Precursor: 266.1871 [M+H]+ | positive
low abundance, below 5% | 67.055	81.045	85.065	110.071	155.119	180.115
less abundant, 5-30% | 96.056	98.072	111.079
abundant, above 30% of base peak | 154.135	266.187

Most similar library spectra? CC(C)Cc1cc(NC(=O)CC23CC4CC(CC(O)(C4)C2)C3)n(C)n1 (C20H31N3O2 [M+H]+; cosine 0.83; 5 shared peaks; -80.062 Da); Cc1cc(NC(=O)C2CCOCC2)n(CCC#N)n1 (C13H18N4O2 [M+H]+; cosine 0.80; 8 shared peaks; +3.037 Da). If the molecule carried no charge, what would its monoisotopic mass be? 265.1790. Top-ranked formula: C14H23N3O2. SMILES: CC(C)Cc1cc(NC(=O)C2CCOCC2)n(C)n1. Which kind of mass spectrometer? Bruker timsTOF Pro 2. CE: stepped 20/40/60 eV. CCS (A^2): 168.5.
